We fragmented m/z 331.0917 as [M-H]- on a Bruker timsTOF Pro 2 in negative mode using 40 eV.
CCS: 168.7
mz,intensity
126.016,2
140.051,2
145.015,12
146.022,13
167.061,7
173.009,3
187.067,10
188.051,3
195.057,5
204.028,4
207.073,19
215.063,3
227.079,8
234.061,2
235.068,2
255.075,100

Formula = C14H15F3N2O4
Smiles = COCC1(C(=O)O)CCCN1C(=O)c1ccc(C(F)(F)F)cn1
